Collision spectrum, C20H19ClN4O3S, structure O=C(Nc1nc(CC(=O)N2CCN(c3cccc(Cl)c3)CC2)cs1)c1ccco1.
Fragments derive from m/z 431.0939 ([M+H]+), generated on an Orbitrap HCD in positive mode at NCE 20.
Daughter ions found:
# mass	norm. int. [%]
431.093	100
235.017	43
197.084	29
207.022	10
